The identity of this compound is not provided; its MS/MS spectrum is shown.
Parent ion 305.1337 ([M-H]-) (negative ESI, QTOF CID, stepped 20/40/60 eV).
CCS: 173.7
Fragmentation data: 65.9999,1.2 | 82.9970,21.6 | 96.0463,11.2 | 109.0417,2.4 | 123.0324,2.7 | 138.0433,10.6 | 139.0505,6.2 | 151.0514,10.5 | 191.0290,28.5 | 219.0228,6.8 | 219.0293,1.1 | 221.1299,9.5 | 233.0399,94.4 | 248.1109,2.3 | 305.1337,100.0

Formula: C16H22N2O2S
Smiles: CCC(CC)C(NC(=O)c1c(C)noc1C)c1cccs1
